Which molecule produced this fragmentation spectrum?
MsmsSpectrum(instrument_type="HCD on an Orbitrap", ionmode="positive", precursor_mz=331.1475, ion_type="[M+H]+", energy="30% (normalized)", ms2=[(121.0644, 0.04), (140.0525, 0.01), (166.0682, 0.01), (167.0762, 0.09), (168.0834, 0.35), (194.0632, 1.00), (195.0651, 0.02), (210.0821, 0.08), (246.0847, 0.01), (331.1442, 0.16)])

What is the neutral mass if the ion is [M+H]+? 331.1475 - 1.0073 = 330.1402 Da.
30 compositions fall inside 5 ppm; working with C18H22N2O2S (+0.1 ppm; RDBE 9).
Top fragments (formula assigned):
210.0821 C10H14N2OS+, loss of C8H9O
194.0632 C10H12NOS+, loss of C8H11NO
168.0834 C9H14NS+, loss of C9H9NO2
167.0762 C9H13NS+, loss of C9H10NO2
121.0644 C8H9O+, loss of C10H14N2OS
Fragmentation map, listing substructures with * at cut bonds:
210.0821 *NC(=O)c1cc2c(s1)N(CC)CCC2
194.0632 *C(=O)c1cc2c(s1)N(CC)CCC2
168.0834 *c1cc2c(s1)N(CC)CCC2
167.0762 *c1cc2c(s1)N(CC)CCC2
Top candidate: 7-ETHYL-N-[(3-METHOXYPHENYL)METHYL]-4H,5H,6H,7H-THIENO[2,3-B]PYRIDINE-2-CARBOXAMIDE, C18H22N2O2S, SMILES CCN1CCCc2cc(C(=O)NCc3cccc(OC)c3)sc21
